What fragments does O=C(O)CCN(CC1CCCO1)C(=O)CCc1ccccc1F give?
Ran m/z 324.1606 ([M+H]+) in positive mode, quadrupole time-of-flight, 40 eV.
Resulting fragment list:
**STRONG** 123.061 114.092 174.113
**MEDIUM** 103.055 109.046 85.066 70.067 96.082
CCS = 169.8
